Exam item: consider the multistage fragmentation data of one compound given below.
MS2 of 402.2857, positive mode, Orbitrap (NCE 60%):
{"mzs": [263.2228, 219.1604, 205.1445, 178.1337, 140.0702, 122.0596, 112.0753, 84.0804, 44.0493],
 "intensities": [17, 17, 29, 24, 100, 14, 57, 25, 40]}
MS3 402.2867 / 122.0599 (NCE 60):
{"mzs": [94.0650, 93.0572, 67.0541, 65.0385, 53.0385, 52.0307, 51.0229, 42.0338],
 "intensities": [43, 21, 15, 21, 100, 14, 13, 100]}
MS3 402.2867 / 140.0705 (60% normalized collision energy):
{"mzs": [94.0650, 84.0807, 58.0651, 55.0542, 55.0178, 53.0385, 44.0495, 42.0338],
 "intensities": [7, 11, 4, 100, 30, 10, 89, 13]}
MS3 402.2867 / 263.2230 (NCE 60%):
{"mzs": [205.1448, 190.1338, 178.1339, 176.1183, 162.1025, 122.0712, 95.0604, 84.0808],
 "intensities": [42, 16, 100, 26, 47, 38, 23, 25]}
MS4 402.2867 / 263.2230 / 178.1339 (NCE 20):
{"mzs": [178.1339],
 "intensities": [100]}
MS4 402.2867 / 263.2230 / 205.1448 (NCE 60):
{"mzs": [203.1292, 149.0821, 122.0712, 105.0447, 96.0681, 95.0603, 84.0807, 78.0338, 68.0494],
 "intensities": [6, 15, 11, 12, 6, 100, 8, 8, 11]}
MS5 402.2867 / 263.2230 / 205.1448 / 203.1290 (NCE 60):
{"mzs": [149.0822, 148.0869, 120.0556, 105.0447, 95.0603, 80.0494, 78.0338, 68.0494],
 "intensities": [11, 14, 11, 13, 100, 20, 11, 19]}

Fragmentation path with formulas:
C22H36N5O2+, minus C15H28N4O gives C7H8NO+
C22H36N5O2+, minus C15H26N4 gives C7H10NO2+
C22H36N5O2+, minus C7H9NO2 gives C15H27N4+, minus C5H11N gives C10H16N3+
C22H36N5O2+, minus C7H9NO2 gives C15H27N4+, minus C4H10 gives C11H17N4+, minus H2 gives C11H15N4+
1. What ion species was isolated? [M+H]+
2. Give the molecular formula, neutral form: C22H35N5O2
3. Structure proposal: Cc1cc(CN(CC(C)C)C(=O)C2CCN(C)C(=O)C2)nc(N2CCCCC2)n1
